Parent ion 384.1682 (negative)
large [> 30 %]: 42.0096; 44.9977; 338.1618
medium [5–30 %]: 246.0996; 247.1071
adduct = [M+HCOO]-
formula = C18H21N5O2
neutral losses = CH2O2 (formic acid from the adduct) to 338.1618
smiles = CCOc1cc(CNc2nnnn2C)ccc1OCc1ccccc1
instrument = Orbitrap ID-X, MSn scans merged into one pseudo-MS2
collision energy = stepped or merged NCE 15/20/40/60
